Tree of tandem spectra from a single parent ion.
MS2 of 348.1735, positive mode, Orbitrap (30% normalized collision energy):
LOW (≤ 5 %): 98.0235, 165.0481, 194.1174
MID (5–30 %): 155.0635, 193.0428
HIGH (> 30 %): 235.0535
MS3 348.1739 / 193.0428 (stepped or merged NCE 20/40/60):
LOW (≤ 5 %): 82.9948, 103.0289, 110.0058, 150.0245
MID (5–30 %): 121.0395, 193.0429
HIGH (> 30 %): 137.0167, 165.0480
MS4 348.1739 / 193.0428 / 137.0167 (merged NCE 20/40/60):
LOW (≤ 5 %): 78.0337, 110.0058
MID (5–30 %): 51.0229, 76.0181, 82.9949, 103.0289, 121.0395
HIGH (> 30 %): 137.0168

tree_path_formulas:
C18H26N3O2S+, minus C9H17NO gives C9H9N2OS+, minus C3H4O gives C6H5N2S+
{"adduct": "[M+H]+", "formula": "C18H25N3O2S", "smiles": "CCN1C(=O)C(CC(=O)NC2CCCCCC2)Sc2ncccc21", "name": "N-CYCLOHEPTYL-2-{1-ETHYL-2-OXO-1H,2H,3H-PYRIDO[2,3-B][1,4]THIAZIN-3-YL}ACETAMIDE"}
